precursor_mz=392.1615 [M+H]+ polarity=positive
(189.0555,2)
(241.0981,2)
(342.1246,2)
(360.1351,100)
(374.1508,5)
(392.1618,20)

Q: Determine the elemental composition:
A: C22H21N3O4
Q: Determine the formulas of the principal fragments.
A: 374.1508 C22H20N3O3+; 360.1351 C21H18N3O3+
Q: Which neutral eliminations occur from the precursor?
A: H2O (water) to 374.1508; CH4O (methanol) to 360.1351
Q: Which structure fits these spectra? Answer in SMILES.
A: COCc1c(C(=O)Nc2c(C)n(C)n(-c3ccccc3)c2=O)oc2ccccc12
Q: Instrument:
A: Bruker timsTOF Pro 2
Q: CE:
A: 20 eV
Q: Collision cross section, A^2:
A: 194.6
